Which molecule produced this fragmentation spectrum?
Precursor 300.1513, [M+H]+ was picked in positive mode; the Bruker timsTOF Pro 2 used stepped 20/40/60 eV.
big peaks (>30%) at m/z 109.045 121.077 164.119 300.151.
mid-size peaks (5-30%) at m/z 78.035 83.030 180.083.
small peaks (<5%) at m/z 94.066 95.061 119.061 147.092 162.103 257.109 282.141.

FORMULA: C17H18FN3O
SMILES: O=C(Cc1cccc(F)c1)N1CCN(c2ccccn2)CC1
